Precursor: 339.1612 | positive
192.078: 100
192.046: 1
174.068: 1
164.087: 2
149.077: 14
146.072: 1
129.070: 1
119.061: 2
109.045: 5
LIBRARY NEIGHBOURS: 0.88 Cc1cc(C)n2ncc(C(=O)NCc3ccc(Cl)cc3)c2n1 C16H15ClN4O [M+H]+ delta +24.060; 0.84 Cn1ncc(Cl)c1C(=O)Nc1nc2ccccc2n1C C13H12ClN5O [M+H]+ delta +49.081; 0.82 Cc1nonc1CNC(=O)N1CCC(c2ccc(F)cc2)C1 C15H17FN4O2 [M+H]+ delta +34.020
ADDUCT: [M+H]+
FORMULA: C19H19FN4O
FRAGMENTS: 149.077 C10H10F+; 109.045 C7H6F+
SMILES: c1cc(F)ccc1C1CCCN1C(=O)c1cn2cc(CN)ccc2n1
INSTRUMENT: Orbitrap ID-X
COLLISION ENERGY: 45% (normalized)
